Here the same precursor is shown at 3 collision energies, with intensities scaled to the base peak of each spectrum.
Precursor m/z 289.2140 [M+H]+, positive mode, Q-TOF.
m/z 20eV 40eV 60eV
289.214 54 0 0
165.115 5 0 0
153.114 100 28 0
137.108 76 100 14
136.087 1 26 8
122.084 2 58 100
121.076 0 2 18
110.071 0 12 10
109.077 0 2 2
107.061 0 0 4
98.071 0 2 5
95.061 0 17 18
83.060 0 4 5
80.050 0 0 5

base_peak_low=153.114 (C7H13N4+); base_peak_high=122.084 (C7H10N2+)
Fragments: 153.114 C7H13N4+; 137.108 C8H13N2+; 136.087 C7H10N3+; 122.084 C7H10N2+; 121.076 C7H9N2+; 110.071 C5H8N3+; 95.061 C5H7N2+
Formula: C15H24N6
Smiles: CC(C)(C)c1n[nH]cc1CNC1CCc2nc(C)nn2C1
